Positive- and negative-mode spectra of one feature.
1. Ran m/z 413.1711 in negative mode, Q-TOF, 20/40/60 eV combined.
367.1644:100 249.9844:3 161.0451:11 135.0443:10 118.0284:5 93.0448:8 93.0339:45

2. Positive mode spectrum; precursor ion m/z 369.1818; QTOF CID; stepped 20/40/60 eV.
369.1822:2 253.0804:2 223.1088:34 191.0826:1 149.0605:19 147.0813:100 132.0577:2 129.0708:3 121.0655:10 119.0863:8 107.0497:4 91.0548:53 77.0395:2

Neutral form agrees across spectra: 368.1729 from 413.1711 as [M+HCOO]-, 368.1745 from 369.1818 as [M+H]+.
formula: C21H24N2O4
fragments: from the [M+HCOO]- precursor, 367.1644 C21H23N2O4-; 135.0443 C8H7O2-; 118.0284 C7H4NO-; 93.0448 C5H5N2-; 93.0339 C6H5O-
smiles: N(C(=O)N(C)Cc1ccc(C(=O)OC)cc1)C1CC(C)Oc2ccccc21
name: methyl 4-{[methyl({[(2R,4R)-2-methyl-3,4-dihydro-2H-1-benzopyran-4-yl]carbamoyl})amino]methyl}benzoate
